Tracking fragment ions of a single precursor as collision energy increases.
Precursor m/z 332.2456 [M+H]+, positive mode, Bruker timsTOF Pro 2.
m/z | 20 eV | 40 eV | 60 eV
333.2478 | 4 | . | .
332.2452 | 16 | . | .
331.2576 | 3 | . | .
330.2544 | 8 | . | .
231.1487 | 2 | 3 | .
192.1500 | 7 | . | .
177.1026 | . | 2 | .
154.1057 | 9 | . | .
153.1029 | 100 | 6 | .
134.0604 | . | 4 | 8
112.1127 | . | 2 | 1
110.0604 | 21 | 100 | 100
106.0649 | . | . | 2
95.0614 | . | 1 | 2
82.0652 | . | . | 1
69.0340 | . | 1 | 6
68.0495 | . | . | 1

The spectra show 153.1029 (C8H13N2O+) as the strongest signal at low energy, with 110.0604 (C6H8NO+) taking its place at high energy.
fragments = 153.1029 C8H13N2O+, 110.0604 C6H8NO+
formula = C18H29N5O
smiles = Cc1nc(CN(C)CC2CCCN(C)C2c2cnn(C)c2)oc1C
